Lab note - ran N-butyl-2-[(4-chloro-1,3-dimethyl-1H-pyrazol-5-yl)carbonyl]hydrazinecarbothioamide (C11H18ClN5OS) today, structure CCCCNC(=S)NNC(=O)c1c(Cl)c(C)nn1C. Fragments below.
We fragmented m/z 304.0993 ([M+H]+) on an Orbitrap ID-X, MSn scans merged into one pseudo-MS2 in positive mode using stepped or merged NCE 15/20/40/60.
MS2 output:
Intense: [131.0369 [C5H8ClN2+],189.0537 [C6H10ClN4O+]]
Moderate: [54.0338 [C3H4N+],57.0697 [C4H9+],59.0239 [CH3N2O+],90.0104]
Faint: [42.0338 [C2H4N+],62.9995,74.9869,144.0322 [C5H7ClN3+],157.0162 [C6H6ClN2O+],171.0432 [C6H8ClN4+]]
